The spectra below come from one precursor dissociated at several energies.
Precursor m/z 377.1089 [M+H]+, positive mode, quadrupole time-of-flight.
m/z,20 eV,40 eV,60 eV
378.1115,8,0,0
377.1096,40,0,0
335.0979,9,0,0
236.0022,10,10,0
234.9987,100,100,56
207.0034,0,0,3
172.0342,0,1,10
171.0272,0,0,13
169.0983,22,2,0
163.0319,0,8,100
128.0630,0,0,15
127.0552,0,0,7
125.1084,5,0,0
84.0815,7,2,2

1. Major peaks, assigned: 234.9987 C12H8ClOS+; 172.0342 C11H8S+; 171.0272 C11H7S+; 169.0983 C8H13N2O2+
2. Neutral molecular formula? C19H21ClN2O2S
3. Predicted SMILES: CC(=O)NC1CCCN(C(=O)c2cc(C)c(-c3cccc(Cl)c3)s2)C1
4. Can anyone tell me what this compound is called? N-{1-[5-(3-chlorophenyl)-4-methylthiophene-2-carbonyl]piperidin-3-yl}acetamide
